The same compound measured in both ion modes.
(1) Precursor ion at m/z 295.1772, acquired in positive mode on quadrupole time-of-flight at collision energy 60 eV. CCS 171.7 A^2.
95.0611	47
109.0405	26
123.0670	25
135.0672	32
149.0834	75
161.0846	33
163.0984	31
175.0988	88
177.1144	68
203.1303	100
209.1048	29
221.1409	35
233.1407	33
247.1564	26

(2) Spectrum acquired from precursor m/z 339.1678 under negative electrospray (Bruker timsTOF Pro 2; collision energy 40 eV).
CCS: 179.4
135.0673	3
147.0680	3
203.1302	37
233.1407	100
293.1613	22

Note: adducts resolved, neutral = 294.1699 from 295.1772 as [M+H]+, 294.1696 from 339.1678 as [M+HCOO]-.
Identify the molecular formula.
C14H22N4O3
Write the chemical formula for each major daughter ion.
from the [M+H]+ precursor, 221.1409 C11H17N4O+, 203.1303 C11H15N4+, 177.1144 C9H13N4+, 175.0988 C9H11N4+, 149.0834 C7H9N4+
Structure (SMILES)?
OCC1CCCN(c2cc(NC3COCC3O)ncn2)C1
